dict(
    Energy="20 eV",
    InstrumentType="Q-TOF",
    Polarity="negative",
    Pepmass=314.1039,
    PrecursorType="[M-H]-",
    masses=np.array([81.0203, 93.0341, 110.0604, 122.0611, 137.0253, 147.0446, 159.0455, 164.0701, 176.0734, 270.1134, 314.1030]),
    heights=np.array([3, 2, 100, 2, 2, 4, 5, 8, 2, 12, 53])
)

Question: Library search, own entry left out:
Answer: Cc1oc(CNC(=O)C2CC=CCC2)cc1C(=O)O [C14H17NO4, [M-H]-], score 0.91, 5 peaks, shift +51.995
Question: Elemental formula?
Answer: C17H17NO5
Question: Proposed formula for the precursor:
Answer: C17H16NO5-
Question: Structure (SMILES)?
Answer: Cc1oc(CNC(=O)C2COc3ccccc3C2)cc1C(=O)O
Question: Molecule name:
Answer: 5-{[(3,4-dihydro-2H-1-benzopyran-3-yl)formamido]methyl}-2-methylfuran-3-carboxylic acid
